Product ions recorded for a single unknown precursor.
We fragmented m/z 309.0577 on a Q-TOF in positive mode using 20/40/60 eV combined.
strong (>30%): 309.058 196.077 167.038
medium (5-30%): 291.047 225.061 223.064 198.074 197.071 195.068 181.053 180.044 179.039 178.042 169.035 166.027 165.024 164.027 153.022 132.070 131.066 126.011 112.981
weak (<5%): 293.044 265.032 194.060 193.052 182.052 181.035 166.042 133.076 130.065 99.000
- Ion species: [M+H]+
- Give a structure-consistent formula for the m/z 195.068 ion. C10H12ClN2+
- Molecular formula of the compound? C13H13ClN4OS
- Which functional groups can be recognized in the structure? amide, aniline nitrogen, benzene ring, aryl chloride
- Deduced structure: c1nsnc1C(=O)N1CCCN(C)c2ccc(Cl)cc21
